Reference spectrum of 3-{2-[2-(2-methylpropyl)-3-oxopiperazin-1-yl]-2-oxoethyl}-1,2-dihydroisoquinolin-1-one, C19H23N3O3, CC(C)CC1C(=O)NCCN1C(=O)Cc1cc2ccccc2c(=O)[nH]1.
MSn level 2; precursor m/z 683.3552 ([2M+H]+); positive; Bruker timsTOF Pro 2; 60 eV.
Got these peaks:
| m/z | rel. int. | ion |
|---|---|---|
| 112.1119 | 2 | C7H14N+ |
| 128.1092 | 3 |  |
| 129.1385 | 26 | C7H17N2+ |
| 136.0730 | 2 |  |
| 139.1227 | 4 | C8H15N2+ |
| 157.1343 | 51 | C8H17N2O+ |
| 158.0611 | 89 | C10H8NO+ |
| 186.0554 | 18 | C11H8NO2+ |
| 229.0981 | 30 | C13H13N2O2+ |
| 314.1877 | 26 | C18H24N3O2+ |
| 342.1817 | 100 | C19H24N3O3+ |
